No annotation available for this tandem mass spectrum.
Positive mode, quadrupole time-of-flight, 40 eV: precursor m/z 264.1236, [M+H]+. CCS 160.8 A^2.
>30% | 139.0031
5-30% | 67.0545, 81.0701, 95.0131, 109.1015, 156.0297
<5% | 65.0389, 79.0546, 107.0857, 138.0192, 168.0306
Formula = C14H17NO4
Smiles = O=C(O)c1ccc(C(=O)N2CCCC3CCCC32)o1
Name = 5-{octahydro-1H-cyclopenta[b]pyridine-1-carbonyl}furan-2-carboxylic acid
